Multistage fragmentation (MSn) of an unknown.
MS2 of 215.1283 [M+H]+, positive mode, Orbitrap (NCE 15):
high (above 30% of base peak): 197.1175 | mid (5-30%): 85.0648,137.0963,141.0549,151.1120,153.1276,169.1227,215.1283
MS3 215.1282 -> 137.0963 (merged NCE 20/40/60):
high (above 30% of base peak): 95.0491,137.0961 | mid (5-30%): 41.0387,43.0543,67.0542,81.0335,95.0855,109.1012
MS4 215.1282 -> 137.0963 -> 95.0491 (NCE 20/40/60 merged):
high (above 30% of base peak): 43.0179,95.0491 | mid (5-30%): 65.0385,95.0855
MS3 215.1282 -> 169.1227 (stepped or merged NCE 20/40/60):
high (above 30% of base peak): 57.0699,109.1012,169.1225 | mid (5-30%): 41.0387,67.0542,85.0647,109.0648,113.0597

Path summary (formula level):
C11H19O4+ -(C2H6O3)-> C9H13O+ -(C3H6)-> C6H7O+
C11H19O4+ -(CH2O2)-> C10H17O2+
Question: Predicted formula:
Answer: C11H18O4
Question: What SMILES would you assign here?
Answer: CCCCC(O)C1CC(OC)=CC(=O)O1
Question: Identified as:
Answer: Pestalotin
